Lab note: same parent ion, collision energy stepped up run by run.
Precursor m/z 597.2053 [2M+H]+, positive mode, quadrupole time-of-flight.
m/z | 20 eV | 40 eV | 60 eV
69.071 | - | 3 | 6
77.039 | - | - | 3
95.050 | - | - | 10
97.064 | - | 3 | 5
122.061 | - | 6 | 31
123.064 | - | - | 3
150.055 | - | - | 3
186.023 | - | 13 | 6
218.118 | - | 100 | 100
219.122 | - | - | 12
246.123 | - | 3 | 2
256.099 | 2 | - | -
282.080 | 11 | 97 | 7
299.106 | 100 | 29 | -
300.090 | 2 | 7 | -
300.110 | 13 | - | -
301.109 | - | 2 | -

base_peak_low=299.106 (C13H19N2O4S+); base_peak_high=218.118 (C13H16NO2+)
FRAGMENTS: 299.106 C13H19N2O4S+; 282.080 C13H16NO4S+; 218.118 C13H16NO2+; 186.023 C7H8NO3S+; 122.061 C7H8NO+; 95.050 C6H7O+
FORMULA: C13H18N2O4S
SMILES: COc1ccc(S(N)(=O)=O)cc1NC(=O)C1CCCC1
